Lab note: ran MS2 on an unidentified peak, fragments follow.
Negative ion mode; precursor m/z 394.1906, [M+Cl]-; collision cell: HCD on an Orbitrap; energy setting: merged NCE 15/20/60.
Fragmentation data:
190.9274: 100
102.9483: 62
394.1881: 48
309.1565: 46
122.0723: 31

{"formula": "C20H29N3O3", "smiles": "CCOc1ccc(N2CC(NC(=O)NC3CCCCC3C)CC2=O)cc1"}
